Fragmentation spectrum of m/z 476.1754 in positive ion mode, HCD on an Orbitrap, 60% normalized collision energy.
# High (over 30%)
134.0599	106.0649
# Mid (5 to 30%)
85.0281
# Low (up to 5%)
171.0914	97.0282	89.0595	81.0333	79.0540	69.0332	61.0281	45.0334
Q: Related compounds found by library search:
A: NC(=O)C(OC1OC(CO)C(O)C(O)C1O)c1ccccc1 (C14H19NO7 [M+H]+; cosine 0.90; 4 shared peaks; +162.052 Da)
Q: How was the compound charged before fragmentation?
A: [M+H]+
Q: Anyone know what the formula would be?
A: C20H29NO12
Q: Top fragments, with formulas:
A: 134.0599 C8H8NO+; 106.0649 C7H8N+; 85.0281 C4H5O2+; 79.0540 C6H7+
Q: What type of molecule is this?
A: Lipids and lipid-like molecules > Fatty Acyls > Fatty acyl glycosides
Q: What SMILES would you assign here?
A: NC(=O)C(OC1OC(COC2OC(CO)C(O)C(O)C2O)C(O)C(O)C1O)c1ccccc1
